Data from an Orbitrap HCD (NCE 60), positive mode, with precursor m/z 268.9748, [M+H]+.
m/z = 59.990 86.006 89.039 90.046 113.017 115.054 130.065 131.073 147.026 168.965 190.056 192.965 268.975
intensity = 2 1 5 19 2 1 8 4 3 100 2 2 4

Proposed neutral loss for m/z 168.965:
C3H4N2S
Neutral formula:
C10H9BrN2S
What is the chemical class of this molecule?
Azoles / Thiazoles
Q: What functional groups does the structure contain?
benzene ring, thiazole, aryl bromide
Assigned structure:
Nc1ncc(Cc2ccc(Br)cc2)s1
